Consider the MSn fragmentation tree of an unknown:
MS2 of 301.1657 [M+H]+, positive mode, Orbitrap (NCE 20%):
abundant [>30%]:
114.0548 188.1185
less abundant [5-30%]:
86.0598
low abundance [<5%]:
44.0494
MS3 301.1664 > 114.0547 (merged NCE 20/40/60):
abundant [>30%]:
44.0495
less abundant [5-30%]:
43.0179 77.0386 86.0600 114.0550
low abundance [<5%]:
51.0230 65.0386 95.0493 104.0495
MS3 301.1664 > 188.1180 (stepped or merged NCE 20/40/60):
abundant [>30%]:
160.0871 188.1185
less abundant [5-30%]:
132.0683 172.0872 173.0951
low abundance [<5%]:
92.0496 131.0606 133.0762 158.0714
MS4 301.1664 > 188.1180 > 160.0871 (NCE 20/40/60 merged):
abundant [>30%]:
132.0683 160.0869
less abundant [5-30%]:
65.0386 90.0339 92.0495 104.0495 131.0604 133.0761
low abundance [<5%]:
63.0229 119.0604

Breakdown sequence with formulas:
C16H21N4O2+ -(C11H13N3)-> C5H8NO2+
C16H21N4O2+ -(C5H7NO2)-> C11H14N3+ -(C2H4)-> C9H10N3+
Formula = C16H20N4O2
Smiles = CC(=O)N(C)CC(=O)N1CCCc2c1ccc1c2ncn1C
